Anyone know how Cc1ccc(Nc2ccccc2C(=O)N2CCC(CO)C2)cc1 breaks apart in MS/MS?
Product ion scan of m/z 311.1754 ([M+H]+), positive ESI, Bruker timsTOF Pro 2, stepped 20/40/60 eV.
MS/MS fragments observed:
+++ (30-100%) at m/z 210.0930 [C14H12NO+].
++ (5-30%) at m/z 195.0688 [C13H9NO+]	167.0739 [C12H9N+].
+ (0-5%) at m/z 209.0841 [C14H11NO+]	180.0815 [C13H10N+].
Ion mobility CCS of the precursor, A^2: 174.0
